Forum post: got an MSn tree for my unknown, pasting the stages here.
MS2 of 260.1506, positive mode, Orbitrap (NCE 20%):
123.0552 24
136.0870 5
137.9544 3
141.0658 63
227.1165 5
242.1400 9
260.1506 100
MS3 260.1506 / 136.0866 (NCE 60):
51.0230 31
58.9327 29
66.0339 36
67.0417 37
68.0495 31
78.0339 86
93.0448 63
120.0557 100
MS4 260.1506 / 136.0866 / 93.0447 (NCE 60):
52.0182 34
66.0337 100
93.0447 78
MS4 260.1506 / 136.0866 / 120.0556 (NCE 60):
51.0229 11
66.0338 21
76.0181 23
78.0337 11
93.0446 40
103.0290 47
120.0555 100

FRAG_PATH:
C13H18N5O+, minus C6H8N2O gives C7H10N3+, minus C2H5N gives C5H5N2+
C13H18N5O+, minus C6H8N2O gives C7H10N3+, minus CH4 gives C6H6N3+
Which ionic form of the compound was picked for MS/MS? [M+H]+
What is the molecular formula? C13H17N5O
What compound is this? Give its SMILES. Cc1cc(C(=O)Nc2cccnc2N(C)C)nn1C
